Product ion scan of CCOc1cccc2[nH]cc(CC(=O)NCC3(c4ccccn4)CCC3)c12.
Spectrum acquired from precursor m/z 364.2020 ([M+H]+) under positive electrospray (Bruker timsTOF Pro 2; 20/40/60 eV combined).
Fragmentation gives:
117.0576|10% C8H7N+;118.0654|15% C8H8N+;130.0655|23% C9H8N+;131.0731|28% C9H9N+;144.0814|5% C10H10N+;146.0969|80% C10H12N+;159.0683|5% C10H9NO+;163.1235|20% C10H15N2+;174.0552|5% C10H8NO2+;174.0918|52% C11H12NO+;202.0867|11% C12H12NO2+;364.2030|100% C22H26N3O2+
